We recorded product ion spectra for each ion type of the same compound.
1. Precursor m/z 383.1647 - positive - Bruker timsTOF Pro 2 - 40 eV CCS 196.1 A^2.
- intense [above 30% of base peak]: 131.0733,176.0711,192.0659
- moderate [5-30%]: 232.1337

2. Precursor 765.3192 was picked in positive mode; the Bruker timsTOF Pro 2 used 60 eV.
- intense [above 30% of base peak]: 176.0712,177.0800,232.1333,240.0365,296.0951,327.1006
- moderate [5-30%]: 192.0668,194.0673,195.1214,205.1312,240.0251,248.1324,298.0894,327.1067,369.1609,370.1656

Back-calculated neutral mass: 382.1574 from 383.1647 as [M+H]+; 382.1560 from 765.3192 as [2M+H]+.
Question: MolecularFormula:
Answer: C18H26N2O5S
Question: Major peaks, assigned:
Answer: from the [2M+H]+ precursor, 327.1006 C14H19N2O5S+; 296.0951 C14H18NO4S+; 232.1333 C14H18NO2+; 176.0712 C10H10NO2+
Question: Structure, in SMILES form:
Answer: CC(C)(C)OC(=O)CN1CCc2cc(S(=O)(=O)N3CCOCC3)ccc21
Question: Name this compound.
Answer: tert-butyl 2-[5-(morpholine-4-sulfonyl)-2,3-dihydro-1H-indol-1-yl]acetate
